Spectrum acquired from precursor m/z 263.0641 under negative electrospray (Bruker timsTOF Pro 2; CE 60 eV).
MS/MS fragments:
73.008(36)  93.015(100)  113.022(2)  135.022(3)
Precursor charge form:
[M-H]-
Possible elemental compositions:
C13H10F2N2O2 (+1.3 ppm), C10H14ClF5 (+3.6 ppm), C10H17ClN2O2S (+5.5 ppm), C9H17N2O3PS (+6.2 ppm); 31 CHNOPSFCl formulas within 10 ppm
State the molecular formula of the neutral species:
C13H10F2N2O2
2D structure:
COc1ccc(NC(=O)c2ccc(F)cc2F)cn1
